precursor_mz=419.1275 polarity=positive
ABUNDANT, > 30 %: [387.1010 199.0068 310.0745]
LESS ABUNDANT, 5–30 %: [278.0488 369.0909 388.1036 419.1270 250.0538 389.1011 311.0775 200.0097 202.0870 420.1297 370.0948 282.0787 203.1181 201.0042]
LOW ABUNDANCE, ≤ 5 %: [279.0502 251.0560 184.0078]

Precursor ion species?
[M+H]+
Elemental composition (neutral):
C20H22N2O6S
Can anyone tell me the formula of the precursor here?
C20H23N2O6S+
Annotated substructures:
ester; amide; phenol; methoxy; sulfonamide; benzene ring; piperidine
Propose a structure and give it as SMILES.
O=S(=O)(c1ccccc1C(=O)OC)N1CCC(C(=O)Nc2cccc(O)c2)CC1
Instrument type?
Bruker timsTOF Pro 2
Energy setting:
20 eV
Collision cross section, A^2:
194.0
